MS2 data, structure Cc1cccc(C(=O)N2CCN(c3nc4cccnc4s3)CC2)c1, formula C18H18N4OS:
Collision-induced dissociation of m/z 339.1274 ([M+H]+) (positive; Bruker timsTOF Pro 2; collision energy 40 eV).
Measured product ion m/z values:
BIG PEAKS (>30%)	91.0554 [C7H7+], 119.0499 [C8H7O+], 188.1081 [C12H14NO+]
MID-SIZE PEAKS (5-30%)	339.1281 [C18H19N4OS+]
SMALL PEAKS (<5%)	178.0442 [C8H8N3S+]
